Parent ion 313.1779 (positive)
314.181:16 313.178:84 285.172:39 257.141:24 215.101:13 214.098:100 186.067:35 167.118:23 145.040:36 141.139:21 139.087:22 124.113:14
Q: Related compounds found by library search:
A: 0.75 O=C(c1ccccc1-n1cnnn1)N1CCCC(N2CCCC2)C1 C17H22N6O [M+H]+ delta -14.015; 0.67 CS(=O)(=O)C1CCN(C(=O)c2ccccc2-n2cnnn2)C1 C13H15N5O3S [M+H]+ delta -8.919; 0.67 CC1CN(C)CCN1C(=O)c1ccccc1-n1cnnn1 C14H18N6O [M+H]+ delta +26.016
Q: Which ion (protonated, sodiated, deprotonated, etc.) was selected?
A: [M+H]+
Q: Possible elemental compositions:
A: C18H23F3O (+1.7 ppm), C16H20N6O (+2.4 ppm), C16H28N2S2 (+3.9 ppm); 31 CHNOPSFCl formulas within 10 ppm
Q: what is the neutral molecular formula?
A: C16H20N6O
Q: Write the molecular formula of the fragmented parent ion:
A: C16H21N6O+
Q: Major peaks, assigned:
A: 167.118 C9H15N2O+, 141.139 C8H17N2+, 139.087 C7H11N2O+
Q: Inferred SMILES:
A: O=C(c1ccccc1-n1cnnn1)N1CCC(N2CCCC2)C1
Q: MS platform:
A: Bruker timsTOF Pro 2
Q: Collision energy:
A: 20 eV
Q: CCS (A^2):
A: 165.1
